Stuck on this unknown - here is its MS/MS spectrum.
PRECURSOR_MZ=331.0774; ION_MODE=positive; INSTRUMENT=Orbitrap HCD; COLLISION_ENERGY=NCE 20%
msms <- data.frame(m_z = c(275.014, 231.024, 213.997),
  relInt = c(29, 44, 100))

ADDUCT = [M+H]+
FORMULA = C12H19BrN4O2
SMILES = CC(C)(C)OC(=O)NCCCNc1ncc(Br)cn1
